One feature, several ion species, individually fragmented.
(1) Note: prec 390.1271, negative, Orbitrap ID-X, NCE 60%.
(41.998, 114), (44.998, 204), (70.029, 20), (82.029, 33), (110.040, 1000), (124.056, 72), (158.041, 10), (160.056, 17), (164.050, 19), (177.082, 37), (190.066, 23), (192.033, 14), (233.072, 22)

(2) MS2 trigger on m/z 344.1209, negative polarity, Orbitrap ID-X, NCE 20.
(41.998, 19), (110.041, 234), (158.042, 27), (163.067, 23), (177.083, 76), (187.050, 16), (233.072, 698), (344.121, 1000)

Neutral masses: 345.1289 from 390.1271 as [M+HCOO]-; 345.1282 from 344.1209 as [M-H]-.
Question: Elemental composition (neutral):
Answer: C18H17F2N3O2
Question: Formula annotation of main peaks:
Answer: from the [M+HCOO]- precursor, 41.998 CNO-
Question: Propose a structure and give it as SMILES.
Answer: Cc1cc(N2CCC(NC(=O)Nc3ccc(F)cc3)C2=O)ccc1F
Question: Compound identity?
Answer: 3-[1-(4-FLUORO-3-METHYLPHENYL)-2-OXOPYRROLIDIN-3-YL]-1-(4-FLUOROPHENYL)UREA
